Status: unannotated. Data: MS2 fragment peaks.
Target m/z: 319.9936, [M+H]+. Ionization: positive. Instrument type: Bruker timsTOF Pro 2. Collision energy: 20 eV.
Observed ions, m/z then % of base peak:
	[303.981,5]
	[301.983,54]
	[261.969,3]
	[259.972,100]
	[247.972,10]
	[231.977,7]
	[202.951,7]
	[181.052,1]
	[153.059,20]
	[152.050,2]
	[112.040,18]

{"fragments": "301.983 C11H10BrFNO3+; 259.972 C9H8BrFNO2+; 153.059 C8H8FNO+", "neutral_losses": "H2O (water) to 301.983; C2H4O2 (acetic acid) to 259.972", "formula": "C11H11BrFNO4", "rdbe": "6", "groups": "carboxylic acid; amide; benzene ring; aryl fluoride; aryl bromide", "name": "3-[2-(2-bromo-4-fluorophenoxy)acetamido]propanoic acid", "smiles": "O=C(O)CCNC(=O)COc1ccc(F)cc1Br"}
